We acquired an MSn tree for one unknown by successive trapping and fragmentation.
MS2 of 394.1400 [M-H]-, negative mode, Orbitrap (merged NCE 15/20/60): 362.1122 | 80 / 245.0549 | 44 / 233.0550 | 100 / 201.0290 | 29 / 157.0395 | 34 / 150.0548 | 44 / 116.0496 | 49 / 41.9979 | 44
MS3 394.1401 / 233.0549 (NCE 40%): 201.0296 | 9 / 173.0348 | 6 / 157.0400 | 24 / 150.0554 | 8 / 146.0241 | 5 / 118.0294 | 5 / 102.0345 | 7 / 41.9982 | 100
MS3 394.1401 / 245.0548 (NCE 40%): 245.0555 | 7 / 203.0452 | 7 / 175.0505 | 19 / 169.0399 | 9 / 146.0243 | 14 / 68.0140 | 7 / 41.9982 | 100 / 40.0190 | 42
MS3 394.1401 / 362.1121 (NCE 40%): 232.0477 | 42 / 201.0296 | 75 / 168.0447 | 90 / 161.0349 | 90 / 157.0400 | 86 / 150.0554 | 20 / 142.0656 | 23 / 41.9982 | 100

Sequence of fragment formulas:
C21H20N3O5-, minus CH4O gives C20H16N3O4-
1. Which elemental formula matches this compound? C21H21N3O5
2. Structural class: Carboxylic acids and derivatives
3. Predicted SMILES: c1(C(=O)OC)ccccc1NC(=O)NC(Cc1c[nH]c2ccccc12)C(=O)OC
